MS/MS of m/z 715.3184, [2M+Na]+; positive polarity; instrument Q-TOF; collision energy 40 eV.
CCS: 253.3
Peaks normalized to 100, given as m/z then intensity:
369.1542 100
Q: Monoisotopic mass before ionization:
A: 346.1641
Q: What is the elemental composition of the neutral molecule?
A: C17H22N4O4
Q: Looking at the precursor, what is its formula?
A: C34H44N8NaO8+
